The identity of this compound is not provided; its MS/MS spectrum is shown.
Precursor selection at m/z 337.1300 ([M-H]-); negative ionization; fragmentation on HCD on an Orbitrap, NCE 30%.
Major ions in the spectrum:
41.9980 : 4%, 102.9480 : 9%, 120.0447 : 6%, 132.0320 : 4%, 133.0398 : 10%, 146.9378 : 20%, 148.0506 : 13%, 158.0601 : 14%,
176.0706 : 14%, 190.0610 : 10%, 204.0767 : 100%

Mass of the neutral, [M-H]- basis: 337.1300 + 1.0073 = 338.1373 Da
At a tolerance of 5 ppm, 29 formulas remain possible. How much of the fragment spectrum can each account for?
C13H19ClN8O +0.7 ppm, 86%
C12H19N8O2P +1.2 ppm, 86%
C18H18N4O3 -1.8 ppm, 86%
C11H15FN10O2 +2.7 ppm, 86%
Tied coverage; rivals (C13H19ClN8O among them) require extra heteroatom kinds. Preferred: C18H18N4O3, -1.8 ppm, RDBE 12.
Going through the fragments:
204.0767 C10H10N3O2-, loss of C8H7NO
190.0610 C9H8N3O2-, loss of C9H9NO
148.0506 C7H6N3O-, loss of C11H11NO2
133.0398 C7H5N2O-, loss of C11H12N2O2
120.0447 C7H6NO-, loss of C11H11N3O2
Rough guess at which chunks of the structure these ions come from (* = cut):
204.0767 *Cn1cc(-c2nnc(CC)o2)ccc1=O
190.0610 *n1cc(-c2nnc(CC)o2)ccc1=O
120.0447 *C(=O)Nc1ccc(*)cc1
Compound: 2-[5-(5-ETHYL-1,3,4-OXADIAZOL-2-YL)-2-OXO-1,2-DIHYDROPYRIDIN-1-YL]-N-(4-METHYLPHENYL)ACETAMIDE. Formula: C18H18N4O3. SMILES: CCc1nnc(-c2ccc(=O)n(CC(=O)Nc3ccc(C)cc3)c2)o1.
